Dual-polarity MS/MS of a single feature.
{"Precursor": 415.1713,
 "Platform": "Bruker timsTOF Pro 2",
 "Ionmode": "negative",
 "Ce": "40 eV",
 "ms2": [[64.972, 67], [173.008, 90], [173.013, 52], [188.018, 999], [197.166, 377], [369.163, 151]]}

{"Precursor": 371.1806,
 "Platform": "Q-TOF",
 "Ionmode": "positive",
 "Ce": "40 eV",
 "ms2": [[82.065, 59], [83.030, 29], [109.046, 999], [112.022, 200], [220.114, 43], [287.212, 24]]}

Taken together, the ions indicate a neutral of 370.1731 from 415.1713 as [M+HCOO]-, 370.1733 from 371.1806 as [M+H]+.
1. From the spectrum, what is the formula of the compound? C18H27FN2O3S
2. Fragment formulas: from the [M+HCOO]- precursor, 369.163 C18H26FN2O3S-; 197.166 C11H21N2O-; 188.018 C7H7FNO2S-; 173.008 C7H6FO2S-; 64.972 HO2S-
3. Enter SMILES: C(c1ccc(F)cc1)S(=O)(=O)N1CCC(C(=O)NC(C)C(C)C)CC1
